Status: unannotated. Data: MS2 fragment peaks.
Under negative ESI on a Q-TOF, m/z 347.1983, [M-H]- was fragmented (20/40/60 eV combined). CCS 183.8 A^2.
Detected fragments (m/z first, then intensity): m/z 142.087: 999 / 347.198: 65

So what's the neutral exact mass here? 348.2049
Precursor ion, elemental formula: C19H27N2O4-
Formula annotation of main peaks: 142.087 C7H12NO2-
Which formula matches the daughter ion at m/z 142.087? C7H12NO2-
From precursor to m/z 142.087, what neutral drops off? C12H15NO2
Which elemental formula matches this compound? C19H28N2O4
Double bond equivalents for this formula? 7
Substructure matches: carboxylic acid; urea; benzene ring; piperidine
Propose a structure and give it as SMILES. CC1CC(C(=O)O)CN(C(=O)NCCc2ccc(OC(C)C)cc2)C1
